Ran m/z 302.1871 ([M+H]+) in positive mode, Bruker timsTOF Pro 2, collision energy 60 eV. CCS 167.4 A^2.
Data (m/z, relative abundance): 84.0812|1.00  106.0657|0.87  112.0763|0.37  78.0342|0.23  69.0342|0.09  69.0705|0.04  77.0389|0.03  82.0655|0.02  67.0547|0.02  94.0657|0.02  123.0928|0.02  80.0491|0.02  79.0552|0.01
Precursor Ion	C17H24N3O2+
Diagnostic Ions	84.0812 = tetrahydropyridinium (piperidine type)
Formula	C17H23N3O2
Groups	amide; pyridine; piperidine
Smiles	CC(NC(=O)C1CCCN(C(=O)C2CC2)C1)c1ccccn1
